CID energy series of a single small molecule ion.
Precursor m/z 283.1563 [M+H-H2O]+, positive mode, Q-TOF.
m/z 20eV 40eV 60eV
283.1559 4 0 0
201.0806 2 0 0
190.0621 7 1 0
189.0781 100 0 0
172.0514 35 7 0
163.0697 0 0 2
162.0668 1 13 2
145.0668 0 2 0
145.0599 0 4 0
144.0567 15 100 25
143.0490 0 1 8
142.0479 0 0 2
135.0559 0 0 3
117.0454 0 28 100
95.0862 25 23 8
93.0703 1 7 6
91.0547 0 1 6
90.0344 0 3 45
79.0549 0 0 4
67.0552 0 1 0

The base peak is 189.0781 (C9H9N4O+) when the collision energy is low and 117.0454 (C7H5N2+) when it is high.
{"formula": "C16H20N4O2", "smiles": "O=C(NCC1(O)CCCCC1)c1cccc(-n2cccn2)n1", "name": "N-[(1-hydroxycyclohexyl)methyl]-6-(1H-pyrazol-1-yl)pyridine-2-carboxamide"}
